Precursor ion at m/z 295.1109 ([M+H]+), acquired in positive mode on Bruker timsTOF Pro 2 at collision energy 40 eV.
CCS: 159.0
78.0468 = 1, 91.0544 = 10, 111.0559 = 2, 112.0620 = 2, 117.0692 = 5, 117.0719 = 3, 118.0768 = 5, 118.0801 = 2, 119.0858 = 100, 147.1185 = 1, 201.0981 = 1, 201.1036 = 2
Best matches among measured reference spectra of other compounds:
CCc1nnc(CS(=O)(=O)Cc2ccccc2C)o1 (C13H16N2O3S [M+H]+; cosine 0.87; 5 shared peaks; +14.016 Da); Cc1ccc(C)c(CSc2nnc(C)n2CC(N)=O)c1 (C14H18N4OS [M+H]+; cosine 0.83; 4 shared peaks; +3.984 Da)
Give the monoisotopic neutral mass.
294.1038
Formula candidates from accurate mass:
C14H18N2O3S (-0.6 ppm), C11H19FN2O4S (-4.5 ppm), C9H13F3N6O2 (-5.4 ppm), C9H16ClFN6O2 (+9.8 ppm), C14H18F4S (-9.9 ppm); 39 CHNOPSFCl formulas within 10 ppm
MolecularFormula:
C14H18N2O3S
Diagnostic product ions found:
91.0544 = benzyl/tropylium
Any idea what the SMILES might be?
Cc1ccc(C)c(CS(=O)(=O)C(C)c2nnc(C)o2)c1
